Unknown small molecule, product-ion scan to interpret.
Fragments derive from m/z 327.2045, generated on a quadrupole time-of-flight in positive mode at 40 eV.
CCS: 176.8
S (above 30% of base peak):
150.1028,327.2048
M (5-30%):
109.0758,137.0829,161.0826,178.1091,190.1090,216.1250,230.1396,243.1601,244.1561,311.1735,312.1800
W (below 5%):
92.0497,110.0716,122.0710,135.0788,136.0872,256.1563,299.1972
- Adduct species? [M+H]+
- Identify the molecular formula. C16H22N8
- Inferred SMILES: Cc1nc(C2CCCN(c3cc(C(C)C)nc4ncnn34)C2)n[nH]1
